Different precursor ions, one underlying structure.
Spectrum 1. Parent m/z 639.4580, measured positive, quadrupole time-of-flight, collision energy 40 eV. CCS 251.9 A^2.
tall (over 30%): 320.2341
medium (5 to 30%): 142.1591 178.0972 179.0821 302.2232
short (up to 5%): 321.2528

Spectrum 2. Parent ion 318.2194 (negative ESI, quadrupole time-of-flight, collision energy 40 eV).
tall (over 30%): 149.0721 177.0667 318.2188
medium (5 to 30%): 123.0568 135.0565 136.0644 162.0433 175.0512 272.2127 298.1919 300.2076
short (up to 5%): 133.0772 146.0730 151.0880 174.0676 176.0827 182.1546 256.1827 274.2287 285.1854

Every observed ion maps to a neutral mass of 319.2254 from 639.4580 as [2M+H]+, 319.2267 from 318.2194 as [M-H]-.
Q: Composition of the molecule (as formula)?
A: C18H29N3O2
Q: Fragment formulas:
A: from the [M-H]- precursor, 300.2076 C18H26N3O-; 177.0667 C9H9N2O2-; 162.0433 C8H6N2O2-; 149.0721 C8H9N2O-; 136.0644 C7H8N2O-
Q: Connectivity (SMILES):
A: Cc1nc(C)c(CCC(=O)NCC2CCCCCCC2)c(=O)[nH]1
